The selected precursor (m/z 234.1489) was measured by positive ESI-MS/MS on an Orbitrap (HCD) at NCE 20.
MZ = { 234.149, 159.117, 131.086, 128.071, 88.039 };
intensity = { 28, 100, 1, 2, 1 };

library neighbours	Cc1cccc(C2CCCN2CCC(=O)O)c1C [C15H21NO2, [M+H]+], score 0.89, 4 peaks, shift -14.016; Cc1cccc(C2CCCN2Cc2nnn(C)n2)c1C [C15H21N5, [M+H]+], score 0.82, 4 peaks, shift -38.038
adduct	[M+H]+
candidate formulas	C14H19NO2 (+0.2 ppm), C7H19N7S (-2.7 ppm), C9H20ClN5 (+3.9 ppm), C11H20FNO3 (-4.7 ppm)
formula	C14H19NO2
fragments	159.117 C12H15+
smiles	Cc1cccc(C2CCCN2CC(=O)O)c1C
